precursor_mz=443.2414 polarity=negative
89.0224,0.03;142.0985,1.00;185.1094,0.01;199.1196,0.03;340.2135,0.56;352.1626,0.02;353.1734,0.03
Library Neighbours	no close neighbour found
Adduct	[M+HCOO]-
Candidate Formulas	C21H30N6O2 (+0.4 ppm), C20H34F4O3 (-3.0 ppm), C23H36F2OS (-5.8 ppm), C16H28F2N10 (-8.7 ppm), C19H40Cl2N2O2 (-8.8 ppm); 54 CHNOPSFCl formulas within 10 ppm
Formula	C21H30N6O2
Fragments	340.2135 C19H26N5O-; 142.0985 C6H12N3O-
Name	N-[(1-benzyl-3,5-dimethyl-1H-pyrazol-4-yl)methyl]-2-{3-[(methylcarbamoyl)amino]pyrrolidin-1-yl}acetamide
Smiles	CNC(=O)NC1CCN(CC(=O)NCc2c(C)nn(Cc3ccccc3)c2C)C1
Instrument	Bruker timsTOF Pro 2
Collision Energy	40 eV
Ccs	204.8
